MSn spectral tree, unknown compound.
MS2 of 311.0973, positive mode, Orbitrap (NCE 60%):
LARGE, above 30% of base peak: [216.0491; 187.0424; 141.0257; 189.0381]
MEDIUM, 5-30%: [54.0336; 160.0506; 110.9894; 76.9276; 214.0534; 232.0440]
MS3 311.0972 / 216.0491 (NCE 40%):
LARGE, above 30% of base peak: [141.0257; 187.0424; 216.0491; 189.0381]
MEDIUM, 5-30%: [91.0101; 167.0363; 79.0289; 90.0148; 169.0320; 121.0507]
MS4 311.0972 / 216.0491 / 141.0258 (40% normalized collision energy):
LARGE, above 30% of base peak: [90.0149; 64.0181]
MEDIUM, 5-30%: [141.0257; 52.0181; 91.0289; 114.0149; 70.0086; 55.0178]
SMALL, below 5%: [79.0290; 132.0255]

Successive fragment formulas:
C11H10F3N8+, minus C4H5N3 gives C7H5F3N5+
Precursor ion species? [M+H]+. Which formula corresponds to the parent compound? C11H9F3N8. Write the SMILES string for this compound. FC(F)(F)c1nnc2ccc(N3CC(n4nccn4)C3)nn12.
